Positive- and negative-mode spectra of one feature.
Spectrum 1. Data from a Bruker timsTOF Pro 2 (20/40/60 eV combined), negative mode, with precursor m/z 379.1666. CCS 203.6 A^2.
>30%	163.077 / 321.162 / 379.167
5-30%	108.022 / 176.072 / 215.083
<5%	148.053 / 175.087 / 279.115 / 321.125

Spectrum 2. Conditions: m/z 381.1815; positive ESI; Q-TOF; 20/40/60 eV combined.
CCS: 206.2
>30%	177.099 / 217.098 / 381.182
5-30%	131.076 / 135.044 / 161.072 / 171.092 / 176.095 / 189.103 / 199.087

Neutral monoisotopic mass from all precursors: 380.1739 from 379.1666 as [M-H]-; 380.1742 from 381.1815 as [M+H]+.
1. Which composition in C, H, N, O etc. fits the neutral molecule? C22H24N2O4
2. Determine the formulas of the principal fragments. from the [M+H]+ precursor, 217.098 C12H13N2O2+; 199.087 C12H11N2O+; 189.103 C11H13N2O+; 176.095 C10H12N2O+; 135.044 C8H7O2+
3. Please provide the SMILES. CC1(C)Cc2cccc(OCC(=O)Nc3ccc4c(c3)CCCC(=O)N4)c2O1
